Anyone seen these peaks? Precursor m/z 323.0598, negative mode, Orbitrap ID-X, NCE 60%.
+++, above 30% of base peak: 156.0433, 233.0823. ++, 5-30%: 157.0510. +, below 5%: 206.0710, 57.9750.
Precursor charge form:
[M-H]-
Which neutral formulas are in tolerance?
C11H18ClF4O2P (+0.5 ppm), C16H12N4O2S (-3.1 ppm), C13H14Cl2N6 (+4.2 ppm), C12H14F2O8 (+4.3 ppm), C8H20Cl2FN4O2P (-4.4 ppm); 46 CHNOPSFCl formulas within 5 ppm
Which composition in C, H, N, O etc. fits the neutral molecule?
C16H12N4O2S
Assign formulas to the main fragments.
233.0823 C14H9N4-, 157.0510 C8H5N4-, 156.0433 C8H4N4-
SMILES:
O=C(O)CSc1nnc2n(-c3ccccc3)c3ccccc3n12
